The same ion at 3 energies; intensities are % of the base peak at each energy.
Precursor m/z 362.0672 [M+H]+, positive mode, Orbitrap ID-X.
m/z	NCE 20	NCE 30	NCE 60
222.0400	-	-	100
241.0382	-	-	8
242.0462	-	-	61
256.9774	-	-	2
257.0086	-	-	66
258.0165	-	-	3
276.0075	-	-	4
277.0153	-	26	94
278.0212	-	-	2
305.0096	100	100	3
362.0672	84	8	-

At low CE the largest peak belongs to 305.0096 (C12H6ClF4N2O+); by high CE, 222.0400 (C11H5F3N2+) is largest.
1. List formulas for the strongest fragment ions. 305.0096 C12H6ClF4N2O+; 277.0153 C11H6ClF4N2+; 257.0086 C11H5ClF3N2+; 242.0462 C11H6F4N2+; 222.0400 C11H5F3N2+
2. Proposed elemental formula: C15H12ClF4N3O
3. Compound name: 2-chloro-N-cyclopropyl-4-fluoro-5-[1-methyl-4-(trifluoromethyl)-1H-imidazol-2-yl]benzamide
4. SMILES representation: Cn1cc(C(F)(F)F)nc1-c1cc(C(=O)NC2CC2)c(Cl)cc1F
